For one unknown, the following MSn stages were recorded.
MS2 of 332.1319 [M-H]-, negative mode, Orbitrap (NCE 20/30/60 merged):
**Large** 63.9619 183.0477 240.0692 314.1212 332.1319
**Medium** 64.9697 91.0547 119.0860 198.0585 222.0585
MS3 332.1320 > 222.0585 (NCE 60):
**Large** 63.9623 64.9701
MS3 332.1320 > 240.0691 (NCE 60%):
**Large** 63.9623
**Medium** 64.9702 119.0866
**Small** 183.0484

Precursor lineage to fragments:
C18H22NO3S- -(C7H10O)-> C11H12NO2S-
C18H22NO3S- -(C7H8)-> C11H14NO3S-
1. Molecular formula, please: C18H23NO3S
2. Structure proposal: c1(C)cc(C)c(C)cc1S(=O)(=O)NCC(O)Cc1ccccc1
